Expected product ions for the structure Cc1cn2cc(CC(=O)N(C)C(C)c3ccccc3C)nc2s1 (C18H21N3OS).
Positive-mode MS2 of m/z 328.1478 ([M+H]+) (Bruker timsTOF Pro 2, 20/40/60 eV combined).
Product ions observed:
77.039 2 C6H5+
91.055 16 C7H7+
103.055 4 C8H7+
104.062 3 C8H8+
115.055 2 C9H7+
117.070 10 C9H9+
119.086 54 C9H11+
125.017 8 C5H5N2S+
151.033 80 C7H7N2S+
179.028 14 C8H7N2OS+
192.060 4 C9H10N3S+
210.070 100 C9H12N3OS+
328.149 3 C18H22N3OS+
